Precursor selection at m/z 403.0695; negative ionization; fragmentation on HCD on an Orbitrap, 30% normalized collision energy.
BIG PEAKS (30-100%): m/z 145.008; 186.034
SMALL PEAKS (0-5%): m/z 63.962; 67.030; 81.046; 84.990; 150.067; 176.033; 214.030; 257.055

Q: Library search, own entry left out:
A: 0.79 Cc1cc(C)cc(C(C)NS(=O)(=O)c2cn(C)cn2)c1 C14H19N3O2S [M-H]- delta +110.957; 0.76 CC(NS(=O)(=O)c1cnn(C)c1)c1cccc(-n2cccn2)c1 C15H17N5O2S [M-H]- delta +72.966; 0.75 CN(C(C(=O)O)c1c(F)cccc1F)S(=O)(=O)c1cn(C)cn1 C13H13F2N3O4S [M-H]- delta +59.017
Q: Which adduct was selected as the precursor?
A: [M-H]-
Q: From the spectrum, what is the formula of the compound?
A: C15H15F3N4O4S
Q: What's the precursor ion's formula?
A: C15H14F3N4O4S-
Q: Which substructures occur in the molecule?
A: lactam; sulfonamide; benzene ring; imidazole; trifluoromethyl
Q: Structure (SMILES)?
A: Cn1cnc(S(=O)(=O)NC2CCN(c3cccc(OC(F)(F)F)c3)C2=O)c1
